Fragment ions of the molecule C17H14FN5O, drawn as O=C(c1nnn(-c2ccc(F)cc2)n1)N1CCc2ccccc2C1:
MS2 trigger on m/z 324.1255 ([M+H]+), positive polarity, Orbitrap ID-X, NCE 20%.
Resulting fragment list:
MAJOR (above 30% of base peak) | 110.0397	132.0805	160.0756
MODERATE (5-30%) | 134.0962
MINOR (below 5%) | 117.0696	181.0408	296.1205
